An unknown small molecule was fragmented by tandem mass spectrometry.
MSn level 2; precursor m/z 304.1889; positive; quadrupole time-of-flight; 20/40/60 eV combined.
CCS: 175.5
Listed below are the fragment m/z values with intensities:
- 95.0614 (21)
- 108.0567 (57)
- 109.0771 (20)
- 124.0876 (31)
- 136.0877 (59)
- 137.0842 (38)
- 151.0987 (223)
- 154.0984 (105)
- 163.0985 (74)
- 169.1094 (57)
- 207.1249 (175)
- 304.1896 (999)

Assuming [M+H]+, subtracting the adduct gives 304.1889 - 1.0073 = 303.1816 Da for the neutral.
10 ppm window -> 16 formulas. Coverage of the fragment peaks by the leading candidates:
C11H22FN7O2 -0.9 ppm, 100%
C12H26N5O2P -2.6 ppm, 91%
C14H21N7O +2.9 ppm, 100%
C18H25NO3 -6.0 ppm, 95%
Equal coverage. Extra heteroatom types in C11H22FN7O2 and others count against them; C14H21N7O stands (+2.9 ppm, RDBE 8).
Breaking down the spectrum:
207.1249 C10H15N4O+, loss of C4H7N3
163.0985 C8H11N4+, loss of C6H11N3O
154.0984 C7H12N3O+, loss of C7H10N4
151.0987 C7H11N4+, loss of C7H11N3O
136.0877 C7H10N3+, loss of C7H12N4O
Fragment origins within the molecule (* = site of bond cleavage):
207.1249 *CC1CN(c2cc(C)nc(N)n2)CCO1
163.0985 *CCN(C*)c1cc(C)nc(N)n1
136.0877 *CC(*)Cn1nc(C)nc1C
Formula C14H21N7O - structure Cc1cc(N2CCOC(Cn3nc(C)nc3C)C2)nc(N)n1.
